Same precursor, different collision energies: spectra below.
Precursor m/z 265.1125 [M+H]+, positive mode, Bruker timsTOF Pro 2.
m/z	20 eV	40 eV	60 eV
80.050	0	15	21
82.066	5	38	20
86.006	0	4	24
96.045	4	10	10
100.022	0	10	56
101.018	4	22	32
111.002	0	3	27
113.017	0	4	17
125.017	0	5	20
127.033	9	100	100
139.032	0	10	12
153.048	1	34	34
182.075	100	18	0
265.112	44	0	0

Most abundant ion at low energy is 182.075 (C8H12N3S+); at high energy it is 127.033 (C5H7N2S+).
{"formula": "C12H16N4OS", "smiles": "c1(C)cnc(CN2CCN(c3nccs3)CC2)o1"}
